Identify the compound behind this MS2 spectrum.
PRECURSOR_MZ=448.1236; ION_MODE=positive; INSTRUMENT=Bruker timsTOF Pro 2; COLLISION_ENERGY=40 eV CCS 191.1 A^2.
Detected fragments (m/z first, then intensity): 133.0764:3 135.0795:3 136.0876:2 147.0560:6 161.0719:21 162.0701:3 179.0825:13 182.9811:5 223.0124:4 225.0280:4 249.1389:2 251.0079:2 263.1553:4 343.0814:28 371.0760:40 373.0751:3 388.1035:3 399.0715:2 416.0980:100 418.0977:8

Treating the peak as [M+H]+ leaves a neutral of 448.1236 - 1.0073 = 447.1163 Da.
The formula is C21H26BrN3O3 (+1.3 ppm, RDBE 10).
Here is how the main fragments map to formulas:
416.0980 C20H23BrN3O2+, loss of methanol (CH4O)
371.0760 C19H20BrN2O+, loss of C2H7NO2
179.0825 C9H11N2O2+, loss of C12H16BrNO
161.0719 C9H9N2O+, loss of C12H18BrNO2
147.0560 C8H7N2O+, loss of C13H20BrNO2
Fragmentation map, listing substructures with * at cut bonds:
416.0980 *C(=O)c1cc2n(n1)CCCC2NC(=O)C(C)(C)Cc1ccc(Br)c(C)c1
179.0825 *C1CCCn2nc(C(=O)OC)cc21
147.0560 *C(=O)c1cc2n(n1)CCCC2*
Identified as COC(=O)c1cc2n(n1)CCCC2NC(=O)C(C)(C)Cc1ccc(Br)c(C)c1 (molecular formula C21H26BrN3O3).
